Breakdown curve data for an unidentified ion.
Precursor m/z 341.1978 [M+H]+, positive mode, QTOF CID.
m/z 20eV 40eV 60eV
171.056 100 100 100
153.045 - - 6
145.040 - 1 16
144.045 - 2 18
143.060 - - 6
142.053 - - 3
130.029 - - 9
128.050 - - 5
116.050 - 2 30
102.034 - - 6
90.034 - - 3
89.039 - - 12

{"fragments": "171.056 C10H7N2O+, 144.045 C9H6NO+, 116.050 C8H6N+, 89.039 C7H5+", "formula": "C19H24N4O2", "smiles": "CC(C)(C)C(=O)N1CCN(C(=O)c2ccccc2-n2cccn2)CC1"}
